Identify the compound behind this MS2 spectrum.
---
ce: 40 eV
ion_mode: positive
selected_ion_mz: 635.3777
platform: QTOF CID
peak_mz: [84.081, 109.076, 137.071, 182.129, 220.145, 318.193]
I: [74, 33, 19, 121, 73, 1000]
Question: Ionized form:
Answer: [2M+H]+
Question: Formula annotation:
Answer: C16H23N5O2
Question: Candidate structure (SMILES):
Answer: Cc1n[nH]c(C)c1CC(=O)NC1CCCC1Oc1cnn(C)c1
